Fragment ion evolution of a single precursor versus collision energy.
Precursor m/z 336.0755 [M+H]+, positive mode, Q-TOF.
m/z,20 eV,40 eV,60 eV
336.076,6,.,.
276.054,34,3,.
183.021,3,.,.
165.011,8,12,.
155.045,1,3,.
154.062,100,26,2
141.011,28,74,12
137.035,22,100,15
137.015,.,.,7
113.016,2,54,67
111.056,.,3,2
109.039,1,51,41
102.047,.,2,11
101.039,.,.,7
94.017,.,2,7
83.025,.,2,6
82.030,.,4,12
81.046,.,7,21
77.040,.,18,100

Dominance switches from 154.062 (C6H8N3O2+) to 77.040 (C6H5+) across the collision energy range.
1. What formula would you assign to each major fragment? 276.054 C13H11ClN3O2+, 165.011 C9H6ClO+, 154.062 C6H8N3O2+, 137.035 C6H5N2O2+, 113.016 C6H6Cl+, 109.039 C5H5N2O+, 102.047 C8H6+, 81.046 C4H5N2+
2. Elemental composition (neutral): C15H14ClN3O4
3. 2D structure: COc1ccc(C(=O)NC(CC(=O)O)c2cccc(Cl)c2)nn1
